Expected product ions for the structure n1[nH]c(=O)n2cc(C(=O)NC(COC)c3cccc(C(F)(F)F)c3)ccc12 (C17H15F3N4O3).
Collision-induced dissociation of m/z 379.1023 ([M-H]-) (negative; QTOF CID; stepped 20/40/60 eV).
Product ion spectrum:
- 134.0365 <28> "C6H4N3O-"
- 264.0645 <14>
- 291.0757 <16>
- 329.0668 <38> "C16H8F3N4O-"
- 347.0771 <100> "C16H10F3N4O2-"
- 379.1029 <87> "C17H14F3N4O3-"
Collision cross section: 188.8
